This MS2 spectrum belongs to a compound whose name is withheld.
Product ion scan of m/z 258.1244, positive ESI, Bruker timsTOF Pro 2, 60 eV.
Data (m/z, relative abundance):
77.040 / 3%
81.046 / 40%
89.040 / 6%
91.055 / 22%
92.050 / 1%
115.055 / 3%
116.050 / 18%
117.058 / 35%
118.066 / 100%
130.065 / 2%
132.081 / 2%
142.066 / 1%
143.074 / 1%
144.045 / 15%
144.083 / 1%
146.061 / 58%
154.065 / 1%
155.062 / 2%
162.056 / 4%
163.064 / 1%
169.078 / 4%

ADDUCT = [M+H]+
DIAGNOSTIC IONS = 91.055 = benzyl/tropylium; 77.040 = phenyl
FORMULA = C14H15N3O2
RDBE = 9
SMILES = COC(=O)c1ccc2c(c1)CCN2Cc1cc[nH]n1
